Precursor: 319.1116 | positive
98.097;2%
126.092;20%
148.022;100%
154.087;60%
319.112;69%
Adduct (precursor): [M+H]+
Theoretical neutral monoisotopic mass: 318.1038
Formulas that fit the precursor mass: C16H18N2O3S (+1.6 ppm), C15H20ClFO4 (+2.9 ppm), C12H22F3O2PS (+4.1 ppm), C10H19N6O2PS (+4.8 ppm), C13H16F2N2O5 (+5.0 ppm); 64 CHNOPSFCl formulas within 10 ppm
Which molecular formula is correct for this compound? C16H18N2O3S
Structure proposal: O=C(CN1CCCCCC1=O)OCc1nc2ccccc2s1
MS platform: Bruker timsTOF Pro 2
Energy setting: 20 eV
Collision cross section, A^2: 168.8
